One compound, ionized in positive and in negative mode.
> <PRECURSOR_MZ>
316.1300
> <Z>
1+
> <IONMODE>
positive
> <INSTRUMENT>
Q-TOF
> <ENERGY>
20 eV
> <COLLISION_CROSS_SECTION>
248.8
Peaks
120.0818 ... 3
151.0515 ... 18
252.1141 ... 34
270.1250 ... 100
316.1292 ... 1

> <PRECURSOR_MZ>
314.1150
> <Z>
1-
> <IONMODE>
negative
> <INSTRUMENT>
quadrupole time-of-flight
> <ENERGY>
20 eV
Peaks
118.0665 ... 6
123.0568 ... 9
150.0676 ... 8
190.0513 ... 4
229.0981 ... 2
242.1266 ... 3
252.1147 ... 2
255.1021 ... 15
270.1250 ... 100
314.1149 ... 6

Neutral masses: 315.1227 from 316.1300 as [M+H]+, 315.1223 from 314.1150 as [M-H]-.
1. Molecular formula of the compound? C16H17N3O4
2. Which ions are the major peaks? from the [M+H]+ precursor, 270.1250 C15H16N3O2+, 252.1141 C15H14N3O+, 151.0515 C7H7N2O2+
3. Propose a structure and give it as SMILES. Cc1n[nH]c(=O)c(C(=O)NC(Cc2ccccc2)C(=O)O)c1C
